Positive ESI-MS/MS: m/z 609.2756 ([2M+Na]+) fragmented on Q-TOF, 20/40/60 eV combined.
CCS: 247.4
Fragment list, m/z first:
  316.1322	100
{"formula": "C16H20FNO3", "fragments": "316.1322 C16H20FNNaO3+", "rdbe": "7"}
